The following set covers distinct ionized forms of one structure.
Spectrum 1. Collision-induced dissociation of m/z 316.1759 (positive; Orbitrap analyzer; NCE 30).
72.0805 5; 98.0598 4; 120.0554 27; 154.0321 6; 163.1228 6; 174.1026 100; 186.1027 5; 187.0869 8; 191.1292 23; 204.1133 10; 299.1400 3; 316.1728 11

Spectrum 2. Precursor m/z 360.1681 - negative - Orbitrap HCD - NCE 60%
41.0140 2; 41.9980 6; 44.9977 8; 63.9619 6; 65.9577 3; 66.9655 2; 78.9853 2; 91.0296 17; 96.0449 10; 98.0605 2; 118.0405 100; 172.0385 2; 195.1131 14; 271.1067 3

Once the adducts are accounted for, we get 315.1686 from 316.1759 as [M+H]+; 315.1699 from 360.1681 as [M+HCOO]-.
- What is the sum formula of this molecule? C16H21N5O2
- Peak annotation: from the [M+HCOO]- precursor, 195.1131 C10H15N2O2-; 118.0405 C6H4N3-; 96.0449 C5H6NO-; 41.9980 CNO-
- Structure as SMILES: CC(C)C(NC(=O)C1CCCC(=O)N1)c1nnc2ccccn12
